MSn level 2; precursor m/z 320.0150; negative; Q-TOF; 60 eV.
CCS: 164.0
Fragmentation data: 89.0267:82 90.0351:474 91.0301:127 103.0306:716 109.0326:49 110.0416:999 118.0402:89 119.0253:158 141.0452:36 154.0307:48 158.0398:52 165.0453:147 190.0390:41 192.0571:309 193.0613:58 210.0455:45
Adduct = [M-H]-
Formula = C13H8FN3O4S
Smiles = N#Cc1cncc(S(=O)(=O)Nc2cc(C(=O)O)ccc2F)c1
